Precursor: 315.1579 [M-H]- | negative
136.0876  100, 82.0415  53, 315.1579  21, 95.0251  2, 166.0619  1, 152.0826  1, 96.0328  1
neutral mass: 316.1648
candidate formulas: C15H20N6O2 (+1.3 ppm), C13H25N4O3P (-4.0 ppm), C16H29O2PS (+8.2 ppm); 31 CHNOPSFCl formulas within 10 ppm
formula: C15H20N6O2
fragments: 136.0876 C7H10N3-, 82.0415 C3H4N3-
name: N-(1-cyclobutyl-1H-pyrazol-5-yl)-3-(3-methyl-1,2,4-oxadiazol-5-yl)pyrrolidine-1-carboxamide
smiles: Cc1noc(C2CCN(C(=O)Nc3ccnn3C3CCC3)C2)n1
instrument: Bruker timsTOF Pro 2
collision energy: 20/40/60 eV combined
ccs: 184.0
